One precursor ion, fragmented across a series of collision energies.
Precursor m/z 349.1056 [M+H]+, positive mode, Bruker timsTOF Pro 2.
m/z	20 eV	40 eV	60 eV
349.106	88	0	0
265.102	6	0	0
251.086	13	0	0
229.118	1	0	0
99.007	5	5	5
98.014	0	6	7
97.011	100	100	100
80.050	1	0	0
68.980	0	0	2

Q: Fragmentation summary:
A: 251.086 C9H16FN2O3S+; 97.011 C5H5S+
Q: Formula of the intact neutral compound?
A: C14H21FN2O3S2
Q: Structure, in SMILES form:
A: CN(CC1CC(F)CN1Cc1cccs1)C(=O)CS(C)(=O)=O
